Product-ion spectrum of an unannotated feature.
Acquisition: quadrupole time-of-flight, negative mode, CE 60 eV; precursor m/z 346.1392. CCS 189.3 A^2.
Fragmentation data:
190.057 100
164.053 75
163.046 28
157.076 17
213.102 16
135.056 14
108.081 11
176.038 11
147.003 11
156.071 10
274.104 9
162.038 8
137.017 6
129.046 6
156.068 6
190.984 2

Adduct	[M-H]-
Formula	C18H22FN3OS
Smiles	N#Cc1c(NC(=O)CCN2CCC=C(F)C2)sc2c1CCCCC2
Name	N-{3-cyano-4H,5H,6H,7H,8H-cyclohepta[b]thiophen-2-yl}-3-(5-fluoro-1,2,3,6-tetrahydropyridin-1-yl)propanamide
